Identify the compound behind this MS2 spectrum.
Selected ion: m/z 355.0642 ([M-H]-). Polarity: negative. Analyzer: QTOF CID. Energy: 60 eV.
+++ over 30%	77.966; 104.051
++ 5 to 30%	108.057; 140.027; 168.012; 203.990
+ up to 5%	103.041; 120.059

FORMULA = C14H17ClN4O3S
GROUPS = sulfonamide, benzene ring, aryl chloride
SMILES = Cc1ccc(S(=O)(=O)NCC2CCOC2c2ncn[nH]2)c(Cl)c1
